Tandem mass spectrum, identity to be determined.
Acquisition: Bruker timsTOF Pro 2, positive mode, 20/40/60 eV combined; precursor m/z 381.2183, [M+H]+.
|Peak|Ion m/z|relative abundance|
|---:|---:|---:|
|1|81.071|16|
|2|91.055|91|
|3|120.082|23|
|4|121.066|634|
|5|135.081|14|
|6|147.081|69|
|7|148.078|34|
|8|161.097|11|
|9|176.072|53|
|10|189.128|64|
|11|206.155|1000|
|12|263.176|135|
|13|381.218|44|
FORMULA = C23H28N2O3
SMILES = COc1ccc(C2CCCCCN2C(=O)CNC(=O)Cc2ccccc2)cc1
NAME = N-{2-[2-(4-methoxyphenyl)azepan-1-yl]-2-oxoethyl}-2-phenylacetamide
